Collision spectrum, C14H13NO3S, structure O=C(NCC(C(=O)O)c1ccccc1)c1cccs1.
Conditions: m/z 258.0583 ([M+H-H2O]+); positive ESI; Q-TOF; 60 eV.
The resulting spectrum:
77.039=12 / 82.996=24 / 103.055=22 / 110.990=100
CCS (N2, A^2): 158.7
